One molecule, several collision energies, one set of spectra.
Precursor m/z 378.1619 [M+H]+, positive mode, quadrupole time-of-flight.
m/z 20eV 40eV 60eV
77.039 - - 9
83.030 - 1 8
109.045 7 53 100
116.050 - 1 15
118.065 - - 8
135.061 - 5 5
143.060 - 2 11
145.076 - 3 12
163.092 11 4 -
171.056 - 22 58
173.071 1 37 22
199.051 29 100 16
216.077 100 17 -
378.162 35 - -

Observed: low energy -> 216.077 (C11H10N3O2+) base peak; high energy -> 109.045 (C7H6F+) base peak.
1. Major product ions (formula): 216.077 C11H10N3O2+; 199.051 C11H7N2O2+; 173.071 C10H9N2O+; 163.092 C11H12F+; 145.076 C9H9N2+; 143.060 C9H7N2+; 116.050 C8H6N+; 109.045 C7H6F+
2. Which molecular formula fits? C22H20FN3O2
3. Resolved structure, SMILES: O=C(NC1(Cc2cccc(F)c2)CCC1)c1cccc(Oc2cnccn2)c1
